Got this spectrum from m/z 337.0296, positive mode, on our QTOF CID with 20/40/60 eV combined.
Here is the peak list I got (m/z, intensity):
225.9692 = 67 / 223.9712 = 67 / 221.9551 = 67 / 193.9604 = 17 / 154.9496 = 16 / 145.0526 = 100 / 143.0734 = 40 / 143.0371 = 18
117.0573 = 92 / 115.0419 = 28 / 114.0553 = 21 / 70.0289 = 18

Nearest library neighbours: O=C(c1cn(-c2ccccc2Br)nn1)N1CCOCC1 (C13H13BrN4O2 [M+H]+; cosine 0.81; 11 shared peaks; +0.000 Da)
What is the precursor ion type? [M+H]+
Composition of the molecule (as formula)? C13H13BrN4O2
Q: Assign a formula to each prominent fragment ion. 154.9496 C6H4Br+, 145.0526 C7H5N4+, 114.0553 C5H8NO2+, 70.0289 C3H4NO+
RDBE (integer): 9
Molecular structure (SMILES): O=C(c1cn(-c2cccc(Br)c2)nn1)N1CCOCC1
